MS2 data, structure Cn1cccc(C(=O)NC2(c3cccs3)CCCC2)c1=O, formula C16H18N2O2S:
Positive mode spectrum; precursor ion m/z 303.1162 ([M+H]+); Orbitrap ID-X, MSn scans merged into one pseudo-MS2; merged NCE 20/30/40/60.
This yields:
**Large (> 30 %)** 136.0392 [C7H6NO2+], 97.0105 [C5H5S+], 151.0574 [C9H11S+], 153.0657 [C7H9N2O2+]
**Medium (5–30 %)** 53.0385 [C4H5+], 67.0540 [C5H7+], 108.0442 [C6H6NO+], 78.0337 [C5H4N+], 80.0493 [C5H6N+], 96.0442 [C5H6NO+], 44.9793
